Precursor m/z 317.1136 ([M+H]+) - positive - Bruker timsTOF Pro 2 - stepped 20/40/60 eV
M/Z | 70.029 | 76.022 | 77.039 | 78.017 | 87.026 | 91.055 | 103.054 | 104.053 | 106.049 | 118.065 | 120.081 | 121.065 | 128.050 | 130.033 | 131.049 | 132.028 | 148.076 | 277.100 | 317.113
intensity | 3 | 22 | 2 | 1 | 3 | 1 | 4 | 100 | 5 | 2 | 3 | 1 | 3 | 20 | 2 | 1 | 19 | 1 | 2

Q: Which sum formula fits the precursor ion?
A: C14H19F2N2O2S+
Q: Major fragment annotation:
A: 104.053 C4H10NS+; 103.054 C8H7+; 76.022 C2H6NS+
Q: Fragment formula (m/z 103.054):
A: C8H7+
Q: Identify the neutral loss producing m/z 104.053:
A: C10H9F2NO2
Q: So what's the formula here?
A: C14H18F2N2O2S
Q: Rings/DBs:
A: 6
Q: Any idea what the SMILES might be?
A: O(c1ccccc1CCNC(=O)N1CCSCC1)C(F)F
